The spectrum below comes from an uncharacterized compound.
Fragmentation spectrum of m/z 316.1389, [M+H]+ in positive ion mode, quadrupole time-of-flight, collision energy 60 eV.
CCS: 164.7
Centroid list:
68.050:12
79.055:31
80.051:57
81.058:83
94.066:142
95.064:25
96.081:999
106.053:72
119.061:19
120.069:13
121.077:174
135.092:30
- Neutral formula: C13H16F3N5O
- Translate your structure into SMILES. FC(F)(F)Cc1noc(CN2CCC(c3ncc[nH]3)CC2)n1
